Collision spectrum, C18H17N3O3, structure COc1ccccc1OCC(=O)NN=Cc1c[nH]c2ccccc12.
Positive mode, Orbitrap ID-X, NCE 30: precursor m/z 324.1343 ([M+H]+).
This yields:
143.0603 [45] = C9H7N2+, 157.0760 [13], 159.0791 [14] = C9H9N3+, 170.0601 [29], 172.0869 [100] = C10H10N3+,
200.0819 [14] = C11H10N3O+, 201.0897 [13], 324.1345 [12] = C18H18N3O3+
